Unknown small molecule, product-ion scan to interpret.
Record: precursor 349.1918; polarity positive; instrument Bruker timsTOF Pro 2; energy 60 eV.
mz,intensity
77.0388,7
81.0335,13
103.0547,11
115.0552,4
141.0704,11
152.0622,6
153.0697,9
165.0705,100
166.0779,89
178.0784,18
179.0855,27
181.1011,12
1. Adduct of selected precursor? [M+H]+
2. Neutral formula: C22H24N2O2
3. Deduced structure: c1ccccc1-c1ccc(C(C)NCC(=O)N(C)Cc2ccco2)cc1
4. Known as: 2-[(1-{[1,1'-biphenyl]-4-yl}ethyl)amino]-N-[(furan-2-yl)methyl]-N-methylacetamide
